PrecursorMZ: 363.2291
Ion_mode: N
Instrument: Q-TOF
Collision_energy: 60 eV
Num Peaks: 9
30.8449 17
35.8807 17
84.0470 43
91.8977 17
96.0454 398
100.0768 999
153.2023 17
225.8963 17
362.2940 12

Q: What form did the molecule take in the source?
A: [M+HCOO]-
Q: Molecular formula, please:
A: C19H30N2O2
Q: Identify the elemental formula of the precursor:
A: C20H31N2O4-
Q: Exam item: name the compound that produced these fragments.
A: 2,2-dimethyl-N-{2-[(3-methyl-3-phenylbutan-2-yl)carbamoyl]ethyl}propanamide
Q: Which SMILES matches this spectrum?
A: CC(NC(=O)CCNC(=O)C(C)(C)C)C(C)(C)c1ccccc1
